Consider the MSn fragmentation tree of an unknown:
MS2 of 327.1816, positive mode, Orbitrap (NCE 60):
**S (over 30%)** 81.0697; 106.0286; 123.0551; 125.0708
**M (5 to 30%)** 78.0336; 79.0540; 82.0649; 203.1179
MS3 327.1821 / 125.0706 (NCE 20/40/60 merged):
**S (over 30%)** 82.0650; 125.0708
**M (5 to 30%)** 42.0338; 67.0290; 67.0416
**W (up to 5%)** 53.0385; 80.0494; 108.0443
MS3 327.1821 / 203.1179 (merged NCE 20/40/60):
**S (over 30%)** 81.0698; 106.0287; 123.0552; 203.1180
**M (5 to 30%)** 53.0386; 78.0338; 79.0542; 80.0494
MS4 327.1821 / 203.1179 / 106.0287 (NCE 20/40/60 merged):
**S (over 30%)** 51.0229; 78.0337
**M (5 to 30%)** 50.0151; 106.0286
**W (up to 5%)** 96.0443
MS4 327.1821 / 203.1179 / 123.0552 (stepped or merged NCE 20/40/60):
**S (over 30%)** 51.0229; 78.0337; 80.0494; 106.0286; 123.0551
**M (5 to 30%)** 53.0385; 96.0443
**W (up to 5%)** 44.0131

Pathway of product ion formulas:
C18H23N4O2+, minus C12H14N2O gives C6H9N2O+
C18H23N4O2+, minus C6H8N2O gives C12H15N2O+, minus C6H11N gives C6H4NO+
C18H23N4O2+, minus C6H8N2O gives C12H15N2O+, minus C6H8 gives C6H7N2O+
1. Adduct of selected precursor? [M+H]+
2. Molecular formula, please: C18H22N4O2
3. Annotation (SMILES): Cc1cc(C)nc(OC2CCC(NC(=O)c3cccnc3)CC2)n1
